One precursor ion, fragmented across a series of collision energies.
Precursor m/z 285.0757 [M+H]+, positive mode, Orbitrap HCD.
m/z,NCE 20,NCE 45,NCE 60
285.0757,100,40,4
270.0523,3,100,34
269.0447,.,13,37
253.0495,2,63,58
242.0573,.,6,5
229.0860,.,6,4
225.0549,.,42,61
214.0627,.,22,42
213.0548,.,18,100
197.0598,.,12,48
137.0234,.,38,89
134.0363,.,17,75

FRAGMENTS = 270.0523 C15H10O5+; 269.0447 C15H9O5+; 253.0495 C15H9O4+; 225.0549 C14H9O3+; 134.0363 C8H6O2+
FORMULA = C16H12O5
NAME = 3'-Methoxydaidzein
SMILES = c12cc(O)ccc1c(=O)c(-c1ccc(O)c(OC)c1)co2
